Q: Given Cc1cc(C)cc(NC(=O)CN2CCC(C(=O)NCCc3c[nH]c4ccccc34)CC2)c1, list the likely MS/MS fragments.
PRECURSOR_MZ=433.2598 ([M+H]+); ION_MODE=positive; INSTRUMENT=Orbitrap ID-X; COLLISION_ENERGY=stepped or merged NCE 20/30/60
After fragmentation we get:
mz,intensity,formula
96.0803,37,C6H10N+
98.0595,5,C5H8NO+
98.0960,4,C6H12N+
112.0753,6,C6H10NO+
124.0753,27,C7H10NO+
126.0909,30,C7H12NO+
134.0958,3,C9H12N+
144.0803,34,C10H10N+
160.0990,3,C10H12N2+
161.1069,3,C10H13N2+
187.0863,3,C11H11N2O+
192.1252,7,C11H16N2O+
245.1647,4,C15H21N2O+
273.1597,51,C16H21N2O2+
284.1757,59,C17H22N3O+
309.1958,6,
373.1562,2,
433.2593,100,C26H33N4O2+
